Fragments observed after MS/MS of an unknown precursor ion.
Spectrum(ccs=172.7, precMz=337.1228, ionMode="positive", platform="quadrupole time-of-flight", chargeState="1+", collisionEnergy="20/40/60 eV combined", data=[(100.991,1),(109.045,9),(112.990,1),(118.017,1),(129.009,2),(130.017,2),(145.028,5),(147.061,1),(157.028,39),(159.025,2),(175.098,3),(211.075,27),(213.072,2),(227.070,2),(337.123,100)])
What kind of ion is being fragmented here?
[M+H]+
Chemical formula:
C16H18ClFN4O
Which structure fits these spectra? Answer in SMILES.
Nc1ncnc(N2CCC(CO)(Cc3ccc(F)cc3)C2)c1Cl
